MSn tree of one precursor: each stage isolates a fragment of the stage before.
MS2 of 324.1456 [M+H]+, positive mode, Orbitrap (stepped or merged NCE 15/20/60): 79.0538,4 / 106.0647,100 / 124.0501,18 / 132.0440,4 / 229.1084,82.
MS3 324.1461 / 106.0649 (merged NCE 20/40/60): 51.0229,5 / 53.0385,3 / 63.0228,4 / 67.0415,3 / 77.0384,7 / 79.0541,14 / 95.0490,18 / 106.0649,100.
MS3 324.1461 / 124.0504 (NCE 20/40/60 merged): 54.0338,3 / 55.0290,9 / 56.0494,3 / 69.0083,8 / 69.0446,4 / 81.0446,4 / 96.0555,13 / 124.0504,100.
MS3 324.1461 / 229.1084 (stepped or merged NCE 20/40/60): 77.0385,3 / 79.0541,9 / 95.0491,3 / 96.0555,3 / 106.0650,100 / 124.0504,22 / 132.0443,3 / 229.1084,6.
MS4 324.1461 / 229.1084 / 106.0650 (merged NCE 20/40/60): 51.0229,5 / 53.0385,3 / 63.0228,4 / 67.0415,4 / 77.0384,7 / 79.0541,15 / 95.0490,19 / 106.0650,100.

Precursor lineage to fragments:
C17H18N5O2+, minus C10H10N4O2 gives C7H8N+
C17H18N5O2+, minus C12H12N2O gives C5H6N3O+
C17H18N5O2+, minus C5H5NO gives C12H13N4O+, minus C5H5N3O gives C7H8N+
Q: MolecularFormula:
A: C17H17N5O2
Q: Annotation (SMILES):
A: Cc1cn[nH]c1NC(=O)Nc1ccc(Cn2ccccc2=O)cc1
